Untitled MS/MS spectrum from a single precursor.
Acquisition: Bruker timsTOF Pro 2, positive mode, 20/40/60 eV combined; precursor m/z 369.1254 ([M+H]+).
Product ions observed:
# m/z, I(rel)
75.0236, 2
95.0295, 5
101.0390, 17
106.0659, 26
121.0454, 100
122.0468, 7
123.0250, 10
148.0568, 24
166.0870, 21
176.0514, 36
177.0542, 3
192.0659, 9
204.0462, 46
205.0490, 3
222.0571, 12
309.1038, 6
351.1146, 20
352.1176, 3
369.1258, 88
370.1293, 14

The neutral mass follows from [M+H]+ as 369.1254 - 1.0073 = 368.1181 Da.
Taking C20H17FN2O4 from the 119 candidates at 10 ppm (+2.4 ppm error, RDBE 13).
Working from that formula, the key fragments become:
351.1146 C20H16FN2O3+, loss of water (H2O)
309.1038 C18H14FN2O2+, loss of acetic acid (C2H4O2)
204.0462 C11H7FNO2+, loss of C9H11NO2
192.0659 C10H10NO3+, loss of C10H8FNO
176.0514 C10H7FNO+, loss of C10H11NO3
148.0568 C9H7FN+, loss of C11H11NO4
101.0390 C8H5+, loss of C12H13FN2O4
Which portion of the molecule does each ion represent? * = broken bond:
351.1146 *C(=O)CCc1ccc(NC(=O)Cc2coc(-c3ccc(F)cc3)n2)cc1
309.1038 *Cc1ccc(NC(=O)Cc2coc(-c3ccc(F)cc3)n2)cc1
204.0462 *C(=O)Cc1coc(-c2ccc(F)cc2)n1
192.0659 *C(=O)Nc1ccc(CCC(=O)O)cc1
The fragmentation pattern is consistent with O=C(O)CCc1ccc(NC(=O)Cc2coc(-c3ccc(F)cc3)n2)cc1, formula C20H17FN2O4.
